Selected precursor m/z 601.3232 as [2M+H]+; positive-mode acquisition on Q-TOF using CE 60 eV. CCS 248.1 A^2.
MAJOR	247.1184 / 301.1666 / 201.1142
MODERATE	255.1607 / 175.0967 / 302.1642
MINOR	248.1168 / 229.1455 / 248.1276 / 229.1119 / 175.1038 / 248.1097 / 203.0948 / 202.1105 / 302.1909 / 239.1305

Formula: C16H20N4O2
Fragments: 301.1666 C16H21N4O2+; 247.1184 C12H15N4O2+; 201.1142 C11H13N4+
Smiles: CC(OCC1CC1)C(=O)Nc1cccc(-c2nncn2C)c1
